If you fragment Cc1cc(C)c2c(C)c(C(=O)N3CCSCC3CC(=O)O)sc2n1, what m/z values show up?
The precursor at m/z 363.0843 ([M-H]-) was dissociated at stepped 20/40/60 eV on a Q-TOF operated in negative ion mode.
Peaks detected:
peak_mz | I
:--- | :---
73.011 | 36.0
174.035 | 6.9
176.054 | 100.0
259.091 | 68.2
319.083 | 5.2
319.094 | 40.2
363.082 | 48.0
Ion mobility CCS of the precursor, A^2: 193.2
